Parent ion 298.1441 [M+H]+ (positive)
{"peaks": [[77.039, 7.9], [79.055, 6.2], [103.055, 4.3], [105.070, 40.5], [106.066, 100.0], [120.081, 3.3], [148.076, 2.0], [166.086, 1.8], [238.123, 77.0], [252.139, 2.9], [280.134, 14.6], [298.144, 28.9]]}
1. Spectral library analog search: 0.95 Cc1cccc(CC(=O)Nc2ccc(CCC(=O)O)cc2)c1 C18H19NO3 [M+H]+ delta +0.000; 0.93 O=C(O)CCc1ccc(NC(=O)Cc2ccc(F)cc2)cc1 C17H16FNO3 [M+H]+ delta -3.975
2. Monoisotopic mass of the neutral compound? 297.1365
3. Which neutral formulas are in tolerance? C18H19NO3 (+1.1 ppm), C10H23N3O5S (+3.3 ppm), C13H28ClNS2 (+5.6 ppm), C9H24N5O2PS (-6.8 ppm); 26 CHNOPSFCl formulas within 10 ppm
4. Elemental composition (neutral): C18H19NO3
5. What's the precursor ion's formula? C18H20NO3+
6. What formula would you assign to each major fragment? 280.134 C18H18NO2+, 238.123 C16H16NO+, 120.081 C8H10N+, 106.066 C7H8N+, 105.070 C8H9+, 103.055 C8H7+, 79.055 C6H7+, 77.039 C6H5+
7. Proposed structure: Cc1ccc(CC(=O)Nc2ccc(CCC(=O)O)cc2)cc1
8. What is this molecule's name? 3-{4-[2-(4-methylphenyl)acetamido]phenyl}propanoic acid
9. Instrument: Bruker timsTOF Pro 2
10. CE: 20/40/60 eV combined
11. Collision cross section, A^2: 176.7
